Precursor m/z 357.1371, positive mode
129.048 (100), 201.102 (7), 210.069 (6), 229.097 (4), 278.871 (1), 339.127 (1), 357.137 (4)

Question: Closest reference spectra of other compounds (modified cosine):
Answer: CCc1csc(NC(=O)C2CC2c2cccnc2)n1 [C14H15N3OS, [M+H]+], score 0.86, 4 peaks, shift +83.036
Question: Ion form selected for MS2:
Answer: [M+H]+
Question: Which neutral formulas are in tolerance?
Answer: C18H20N4O2S (-2.5 ppm), C9H22FN8O2PS (-2.8 ppm), C18H17FN4O3 (+3.8 ppm), C11H20N10S2 (-4.4 ppm); 40 CHNOPSFCl formulas within 5 ppm
Question: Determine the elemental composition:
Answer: C18H20N4O2S
Question: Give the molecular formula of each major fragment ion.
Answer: 229.097 C13H13N2O2+; 210.069 C9H12N3OS+; 201.102 C12H13N2O+; 129.048 C5H9N2S+
Question: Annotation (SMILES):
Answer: CC(=O)NC(Cc1c[nH]c2ccccc12)C(=O)Nc1nc(C)c(C)s1
Question: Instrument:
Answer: Orbitrap ID-X
Question: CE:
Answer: 20% (normalized)
